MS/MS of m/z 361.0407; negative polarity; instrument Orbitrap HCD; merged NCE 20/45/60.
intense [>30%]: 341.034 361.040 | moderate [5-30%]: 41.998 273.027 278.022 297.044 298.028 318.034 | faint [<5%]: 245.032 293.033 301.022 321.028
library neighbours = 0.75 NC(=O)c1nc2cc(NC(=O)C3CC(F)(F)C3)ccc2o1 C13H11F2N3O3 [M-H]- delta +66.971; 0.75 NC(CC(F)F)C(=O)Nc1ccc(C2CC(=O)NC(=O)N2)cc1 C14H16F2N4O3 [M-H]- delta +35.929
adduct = [M-H]-
formula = C15H8F6N2O2
precursor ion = C15H7F6N2O2-
neutral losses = FH (hydrogen fluoride) to 341.034
class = Phenylbenzimidazoles
groups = phenol, benzene ring, imidazole, trifluoromethyl
smiles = O=c1[nH]c2cc(C(F)(F)F)ccc2n1-c1cc(C(F)(F)F)ccc1O
